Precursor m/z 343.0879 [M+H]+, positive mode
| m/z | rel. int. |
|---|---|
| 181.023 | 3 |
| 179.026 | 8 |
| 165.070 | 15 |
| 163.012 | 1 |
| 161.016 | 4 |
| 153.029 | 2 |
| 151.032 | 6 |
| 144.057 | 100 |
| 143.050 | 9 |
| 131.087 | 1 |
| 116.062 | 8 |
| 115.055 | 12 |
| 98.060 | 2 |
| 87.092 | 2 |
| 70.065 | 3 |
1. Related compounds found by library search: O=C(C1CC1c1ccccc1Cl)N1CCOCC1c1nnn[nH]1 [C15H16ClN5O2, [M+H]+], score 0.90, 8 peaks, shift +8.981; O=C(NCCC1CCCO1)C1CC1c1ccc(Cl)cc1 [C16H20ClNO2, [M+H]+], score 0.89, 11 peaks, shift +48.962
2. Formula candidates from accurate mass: C12H22O7S2 (-0.2 ppm), C15H19ClN2O3S (+0.4 ppm), C13H10N8O4 (-5.5 ppm), C10H13F3N4O6 (+5.6 ppm), C12H18Cl2F2N4O (-5.7 ppm); 104 CHNOPSFCl formulas within 10 ppm
3. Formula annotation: C15H19ClN2O3S
4. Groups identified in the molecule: amide, sulfonamide, benzene ring, pyrrolidine, aryl chloride
5. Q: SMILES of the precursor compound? CS(=O)(=O)NC1CCN(C(=O)C2CC2c2ccc(Cl)cc2)C1
6. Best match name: N-{1-[2-(4-chlorophenyl)cyclopropanecarbonyl]pyrrolidin-3-yl}methanesulfonamide
7. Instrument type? Bruker timsTOF Pro 2
8. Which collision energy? 40 eV
9. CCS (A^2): 178.2
